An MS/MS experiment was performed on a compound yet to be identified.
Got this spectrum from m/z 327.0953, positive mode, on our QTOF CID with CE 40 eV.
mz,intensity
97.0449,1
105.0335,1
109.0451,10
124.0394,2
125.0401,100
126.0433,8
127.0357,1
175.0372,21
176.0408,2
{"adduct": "[M+H]+", "formula": "C15H13F3N2O3", "smiles": "O=c1c2c(ncn1Cc1cccc(F)c1OC(F)F)CCOC2"}
